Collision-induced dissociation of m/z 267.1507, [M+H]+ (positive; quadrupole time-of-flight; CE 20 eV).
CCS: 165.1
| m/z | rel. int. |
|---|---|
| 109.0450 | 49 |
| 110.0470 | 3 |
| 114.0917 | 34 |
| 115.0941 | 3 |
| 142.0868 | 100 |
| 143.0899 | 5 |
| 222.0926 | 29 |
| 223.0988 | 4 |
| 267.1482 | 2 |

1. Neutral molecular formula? C14H19FN2O2
2. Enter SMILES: CN(C)C(=O)CCCC(=O)NCc1ccc(F)cc1
